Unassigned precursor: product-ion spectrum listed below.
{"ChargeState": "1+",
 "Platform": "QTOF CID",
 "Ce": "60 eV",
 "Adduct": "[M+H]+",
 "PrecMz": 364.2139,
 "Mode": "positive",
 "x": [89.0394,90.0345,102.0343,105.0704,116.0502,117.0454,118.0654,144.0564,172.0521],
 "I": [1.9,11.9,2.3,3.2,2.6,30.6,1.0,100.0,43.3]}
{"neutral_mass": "363.2059", "precursor_ion": "C21H26N5O+", "fragments": "172.0521 C9H6N3O+; 144.0564 C8H6N3+; 105.0704 C8H9+; 90.0345 C6H4N+", "formula": "C21H25N5O", "rdbe": "12", "groups": "amide, tertiary amine, benzene ring", "smiles": "CC(C)N(C)Cc1ccccc1CNC(=O)c1ccc(-c2ncn[nH]2)cc1"}
